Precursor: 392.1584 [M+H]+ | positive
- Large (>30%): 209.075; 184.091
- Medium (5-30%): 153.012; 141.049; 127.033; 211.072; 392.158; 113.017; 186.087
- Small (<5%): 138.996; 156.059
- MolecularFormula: C18H25N5OS2
- What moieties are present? urea; thiazole
- Tentative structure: CCC1CCc2nc(NC(=O)N3CCCN(c4nccs4)CC3)sc2C1
- Which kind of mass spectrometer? Bruker timsTOF Pro 2
- Collision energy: 20/40/60 eV combined
- CCS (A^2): 190.8
